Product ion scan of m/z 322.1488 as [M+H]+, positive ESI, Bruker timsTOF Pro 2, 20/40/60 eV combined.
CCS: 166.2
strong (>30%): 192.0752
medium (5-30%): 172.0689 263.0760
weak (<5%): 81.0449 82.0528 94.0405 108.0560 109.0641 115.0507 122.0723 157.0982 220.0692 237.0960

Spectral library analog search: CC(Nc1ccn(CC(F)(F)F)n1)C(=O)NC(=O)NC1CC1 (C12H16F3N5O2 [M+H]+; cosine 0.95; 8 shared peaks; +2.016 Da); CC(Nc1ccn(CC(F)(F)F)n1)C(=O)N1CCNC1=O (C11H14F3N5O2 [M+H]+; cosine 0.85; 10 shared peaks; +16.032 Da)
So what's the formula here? C12H18F3N5O2
Determine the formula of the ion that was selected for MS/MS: C12H19F3N5O2+
What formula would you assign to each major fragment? 263.0760 C9H10F3N4O2+, 237.0960 C8H12F3N4O+, 192.0752 C7H9F3N3+
Inferred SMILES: CC(C)NC(=O)NC(=O)C(C)Nc1ccn(CC(F)(F)F)n1
